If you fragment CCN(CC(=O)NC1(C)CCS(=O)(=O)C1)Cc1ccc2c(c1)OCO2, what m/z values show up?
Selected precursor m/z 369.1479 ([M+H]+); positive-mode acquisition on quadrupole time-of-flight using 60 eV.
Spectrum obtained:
77.039 <233> / 79.054 <91> / 105.034 <109> / 135.045 <1000>
Collision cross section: 183.8
